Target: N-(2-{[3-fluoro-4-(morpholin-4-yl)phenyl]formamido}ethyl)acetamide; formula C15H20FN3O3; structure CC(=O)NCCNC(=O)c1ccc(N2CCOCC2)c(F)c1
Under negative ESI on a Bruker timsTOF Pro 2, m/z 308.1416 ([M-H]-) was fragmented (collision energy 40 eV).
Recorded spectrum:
# strong, > 30 %
266.1310 [C13H17FN3O2-]	180.0828 [C10H11FNO-]
# medium, 5–30 %
160.0763 [C10H10NO-]	130.0658 [C9H8N-]	116.0499 [C8H6N-]	91.0190	85.0408 [C3H5N2O-]
# weak, ≤ 5 %
249.1034 [C13H14FN2O2-]
CCS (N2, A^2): 181.1
